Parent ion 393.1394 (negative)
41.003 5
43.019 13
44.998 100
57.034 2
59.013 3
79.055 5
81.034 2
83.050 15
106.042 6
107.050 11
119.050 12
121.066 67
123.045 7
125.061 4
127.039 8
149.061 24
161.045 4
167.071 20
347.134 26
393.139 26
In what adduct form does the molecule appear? [M+HCOO]-. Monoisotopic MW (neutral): 348.1420. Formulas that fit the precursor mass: C10H25ClN4O7 (+0.1 ppm), C20H20N4S (+0.9 ppm), C17H21FN4OS (-2.3 ppm), C15H24O9 (-2.4 ppm); 36 CHNOPSFCl formulas within 5 ppm. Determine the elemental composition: C15H24O9. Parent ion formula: C16H25O11-. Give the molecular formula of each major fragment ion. 347.134 C15H23O9-; 167.071 C9H11O3-; 149.061 C9H9O2-; 121.066 C8H9O-; 119.050 C8H7O-; 83.050 C5H7O-; 44.998 CHO2-; 43.019 C2H3O-. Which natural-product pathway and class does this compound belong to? Terpenoids / Monoterpenoids / Iridoids monoterpenoids. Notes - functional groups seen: alcohol; glycoside. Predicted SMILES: CC1(O)CC(O)C2C=COC(OC3OC(CO)C(O)C(O)C3O)C21. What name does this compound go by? Ajugol. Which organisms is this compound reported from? Rehmannia glutinosa, Verbascum thapsus, Physostegia virginiana and 60 more. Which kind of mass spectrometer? Orbitrap ID-X, MSn scans merged into one pseudo-MS2. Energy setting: stepped or merged NCE 20/30/40/60.
